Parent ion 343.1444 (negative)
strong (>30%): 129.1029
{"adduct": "[M+HCOO]-", "candidate_formulas": "C13H22N4O2S (-0.5 ppm), C10H20F2N4O4 (+3.1 ppm), C12H27ClN2O2S (-6.6 ppm), C8H20ClFN8O (+9.8 ppm); 27 CHNOPSFCl formulas within 10 ppm", "formula": "C13H22N4O2S", "fragments": "129.1029 C6H13N2O-", "rdbe": "5", "smiles": "CCc1nc(CNC(=O)NCC(=O)NCC(C)C)cs1", "instrument": "Bruker timsTOF Pro 2", "collision_energy": "60 eV", "ccs": "185.8"}
